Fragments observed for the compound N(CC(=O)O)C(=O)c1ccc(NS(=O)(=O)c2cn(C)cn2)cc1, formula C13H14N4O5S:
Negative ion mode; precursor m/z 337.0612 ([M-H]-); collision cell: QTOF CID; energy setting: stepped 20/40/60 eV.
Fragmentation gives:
337.0599 100
293.0709 47
145.0073 24
147.0561 17
236.0524 5
81.0456 5
144.0011 2
275.0632 2
